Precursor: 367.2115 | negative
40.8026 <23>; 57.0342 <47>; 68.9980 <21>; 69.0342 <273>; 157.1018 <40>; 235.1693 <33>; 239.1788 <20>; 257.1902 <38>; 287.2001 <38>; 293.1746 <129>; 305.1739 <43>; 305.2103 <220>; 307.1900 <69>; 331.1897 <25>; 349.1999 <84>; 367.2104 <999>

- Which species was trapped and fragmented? [M-H]-
- Formulas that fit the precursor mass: C19H27F3N4 (0.0 ppm), C17H24N10 (+0.6 ppm), C21H33FO2S (+0.7 ppm), C14H33FN6S2 (-1.2 ppm), C20H32O6 (-3.0 ppm); 20 CHNOPSFCl formulas within 5 ppm
- What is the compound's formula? C20H32O6
- Best-matching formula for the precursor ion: C20H31O6-
- Peak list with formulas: 349.1999 C20H29O5-; 307.1900 C18H27O4-; 305.2103 C19H29O3-; 305.1739 C18H25O4-; 293.1746 C17H25O4-; 157.1018 C12H13-; 69.0342 C4H5O-; 57.0342 C3H5O-
- What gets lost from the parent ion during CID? H2O (water) to 349.1999
- What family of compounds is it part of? Diterpenoids
- Predicted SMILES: C=C1CCC2C(C)(CO)C(O)CCC2(C)C1CC=C(C(=O)O)C(O)CO
- MS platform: Orbitrap ID-X
- Which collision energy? stepped or merged NCE 20/30/45/60
